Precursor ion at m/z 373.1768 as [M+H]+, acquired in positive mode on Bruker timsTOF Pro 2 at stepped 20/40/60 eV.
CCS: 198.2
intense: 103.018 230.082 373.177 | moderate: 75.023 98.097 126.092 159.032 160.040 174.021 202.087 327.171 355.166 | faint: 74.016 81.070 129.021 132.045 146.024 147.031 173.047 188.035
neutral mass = 372.1685
candidate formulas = C10H25FN8O4S (-2.2 ppm), C16H20F4N6 (+2.6 ppm), C20H24N2O5 (+2.7 ppm); 78 CHNOPSFCl formulas within 10 ppm
formula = C20H24N2O5
precursor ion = C20H25N2O5+
fragments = 355.166 C20H23N2O4+; 230.082 C13H12NO3+; 202.087 C12H12NO2+; 160.040 C9H6NO2+; 126.092 C7H12NO+; 103.018 C7H3O+; 98.097 C6H12N+; 75.023 C6H3+
smiles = CCCCN1C(=O)c2ccc(C(=O)N3CC(C(=O)O)CCC3C)cc2C1=O
